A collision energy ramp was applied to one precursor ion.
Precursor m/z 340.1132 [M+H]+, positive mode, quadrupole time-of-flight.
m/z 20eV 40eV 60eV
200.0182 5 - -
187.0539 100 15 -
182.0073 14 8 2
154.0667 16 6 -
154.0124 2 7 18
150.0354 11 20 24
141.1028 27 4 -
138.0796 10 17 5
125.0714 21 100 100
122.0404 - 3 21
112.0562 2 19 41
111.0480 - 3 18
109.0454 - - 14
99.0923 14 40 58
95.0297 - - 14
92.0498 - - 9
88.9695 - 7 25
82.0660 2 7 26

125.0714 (C6H9N2O+) becomes the base peak at high energy, while 187.0539 (C7H11N2O2S+) holds that role at low energy.
Interpreted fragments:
187.0539 C7H11N2O2S+, 182.0073 C8H5FNOS+, 154.0667 C8H9FNO+, 154.0124 C7H5FNS+, 150.0354 C8H5FNO+, 141.1028 C7H13N2O+, 125.0714 C6H9N2O+, 122.0404 C7H5FN+
What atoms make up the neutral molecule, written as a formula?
C15H18FN3O3S
Can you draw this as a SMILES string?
CC(C)Cc1noc(CS(=O)CC(=O)Nc2cccc(F)c2)n1
